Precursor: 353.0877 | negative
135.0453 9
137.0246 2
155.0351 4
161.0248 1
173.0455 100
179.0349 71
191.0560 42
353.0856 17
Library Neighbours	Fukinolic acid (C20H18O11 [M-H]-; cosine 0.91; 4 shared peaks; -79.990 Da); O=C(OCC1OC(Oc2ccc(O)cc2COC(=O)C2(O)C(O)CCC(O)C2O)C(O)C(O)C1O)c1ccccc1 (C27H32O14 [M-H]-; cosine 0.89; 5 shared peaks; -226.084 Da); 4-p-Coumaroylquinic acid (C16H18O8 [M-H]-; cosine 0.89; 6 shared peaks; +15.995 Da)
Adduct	[M-H]-
Neutral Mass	354.0951
Candidate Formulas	C16H18O9 (-0.3 ppm), C10H17ClF2N8S (-1.0 ppm), C13H24ClN2O3PS (+4.5 ppm); 57 CHNOPSFCl formulas within 5 ppm
Formula	C16H18O9
Fragments	191.0560 C7H11O6-; 179.0349 C9H7O4-; 173.0455 C7H9O5-; 155.0351 C7H7O4-; 135.0453 C8H7O2-
Class	Alcohols and polyols
Np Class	Shikimates and Phenylpropanoids > Phenylpropanoids (C6-C3) > Cinnamic acids and derivatives
Smiles	O=C(C=Cc1ccc(O)c(O)c1)OC1C(O)CC(O)(C(=O)O)CC1O
Reported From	Prunus domestica, Morus alba, Cynara cardunculus and 23 more
Instrument	Orbitrap ID-X
Collision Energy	20% (normalized)
